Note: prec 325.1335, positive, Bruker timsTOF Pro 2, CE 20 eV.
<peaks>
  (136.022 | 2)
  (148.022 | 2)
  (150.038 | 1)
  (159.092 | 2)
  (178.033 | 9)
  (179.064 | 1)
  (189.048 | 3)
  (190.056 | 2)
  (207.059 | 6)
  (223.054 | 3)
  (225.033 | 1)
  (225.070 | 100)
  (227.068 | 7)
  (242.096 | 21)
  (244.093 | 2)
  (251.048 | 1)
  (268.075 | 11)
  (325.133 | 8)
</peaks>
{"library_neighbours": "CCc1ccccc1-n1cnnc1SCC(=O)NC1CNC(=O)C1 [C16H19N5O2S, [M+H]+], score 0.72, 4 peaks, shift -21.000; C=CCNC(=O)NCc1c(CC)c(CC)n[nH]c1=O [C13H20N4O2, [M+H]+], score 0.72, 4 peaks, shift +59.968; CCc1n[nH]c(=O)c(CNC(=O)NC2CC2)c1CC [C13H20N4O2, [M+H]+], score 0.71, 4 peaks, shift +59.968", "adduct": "[M+H]+", "formula": "C14H20N4O3S", "precursor_ion": "C14H21N4O3S+", "fragments": "268.075 C11H14N3O3S+, 242.096 C10H16N3O2S+, 225.070 C10H13N2O2S+, 207.059 C10H11N2OS+, 178.033 C9H8NOS+", "smiles": "C1CN(C(=O)NC2CC2)CCN1c1ccccc1S(N)(=O)=O"}
